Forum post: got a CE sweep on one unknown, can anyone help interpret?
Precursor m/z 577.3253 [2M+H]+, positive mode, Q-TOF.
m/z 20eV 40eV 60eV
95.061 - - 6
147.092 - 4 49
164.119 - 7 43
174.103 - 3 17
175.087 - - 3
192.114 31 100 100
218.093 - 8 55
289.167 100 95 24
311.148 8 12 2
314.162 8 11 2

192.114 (C10H14N3O+) becomes the base peak at high energy, while 289.167 (C15H21N4O2+) holds that role at low energy.
1. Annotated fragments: 289.167 C15H21N4O2+; 218.093 C11H12N3O2+; 192.114 C10H14N3O+; 174.103 C10H12N3+; 164.119 C9H14N3+; 147.092 C9H11N2+
2. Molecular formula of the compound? C15H20N4O2
3. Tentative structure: C=CC(C)NC(=O)NC1CCCN(c2cccnc2)C1=O
